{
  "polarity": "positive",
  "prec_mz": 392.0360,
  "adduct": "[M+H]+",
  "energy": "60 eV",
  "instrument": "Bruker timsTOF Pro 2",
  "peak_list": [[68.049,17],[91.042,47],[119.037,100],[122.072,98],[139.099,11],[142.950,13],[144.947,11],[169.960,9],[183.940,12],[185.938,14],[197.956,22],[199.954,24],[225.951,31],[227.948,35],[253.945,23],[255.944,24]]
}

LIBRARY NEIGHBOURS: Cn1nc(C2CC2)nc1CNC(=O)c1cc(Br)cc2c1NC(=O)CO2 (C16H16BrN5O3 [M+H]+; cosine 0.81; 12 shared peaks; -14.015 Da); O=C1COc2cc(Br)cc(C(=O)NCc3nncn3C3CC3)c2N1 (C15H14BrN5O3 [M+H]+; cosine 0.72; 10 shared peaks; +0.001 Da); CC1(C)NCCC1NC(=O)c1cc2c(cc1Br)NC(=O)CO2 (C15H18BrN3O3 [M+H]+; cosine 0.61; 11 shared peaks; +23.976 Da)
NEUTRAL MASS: 391.0280
FORMULA: C15H14BrN5O3
FRAGMENTS: 253.945 C9H5BrNO3+; 225.951 C8H5BrNO2+; 197.956 C7H5BrNO+; 183.940 C6H3BrNO+; 142.950 C5H4Br+; 139.099 C6H11N4+; 122.072 C6H8N3+; 119.037 C5H3N4+
RDBE: 11
SMILES: O=C1COc2cc(Br)cc(C(=O)NCc3nc(C4CC4)n[nH]3)c2N1
NAME: 7-bromo-N-[(3-cyclopropyl-1H-1,2,4-triazol-5-yl)methyl]-3-oxo-3,4-dihydro-2H-1,4-benzoxazine-5-carboxamide
